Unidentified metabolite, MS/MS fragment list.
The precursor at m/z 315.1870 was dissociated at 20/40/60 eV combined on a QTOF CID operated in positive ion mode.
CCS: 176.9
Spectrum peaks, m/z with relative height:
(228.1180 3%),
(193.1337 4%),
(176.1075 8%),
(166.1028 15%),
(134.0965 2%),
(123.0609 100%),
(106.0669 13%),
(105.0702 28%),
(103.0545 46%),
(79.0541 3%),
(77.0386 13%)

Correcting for [M+H]+, the parent compound comes out at 315.1870 - 1.0073 = 314.1797 Da.
23 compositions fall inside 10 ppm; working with C19H23FN2O (+0.9 ppm; RDBE 9).
With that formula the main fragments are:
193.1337 C11H17N2O+, loss of C8H7F
176.1075 C11H14NO+, loss of C8H10FN
166.1028 C10H13FN+, loss of C9H11NO
123.0609 C8H8F+, loss of C11H16N2O
105.0702 C8H9+, loss of C11H15FN2O
103.0545 C8H7+, loss of C11H17FN2O
79.0541 C6H7+, loss of C13H17FN2O
77.0386 C6H5+, loss of C13H19FN2O; phenyl
Q: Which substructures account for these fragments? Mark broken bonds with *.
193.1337 *N(CC)C(=O)CC(N)c1ccccc1
166.1028 *N(CC)C(C)c1ccc(F)cc1
123.0609 *C(C)c1ccc(F)cc1
79.0541 *c1ccccc1
All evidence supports C19H23FN2O with the connectivity CCN(C(=O)CC(N)c1ccccc1)C(C)c1ccc(F)cc1.
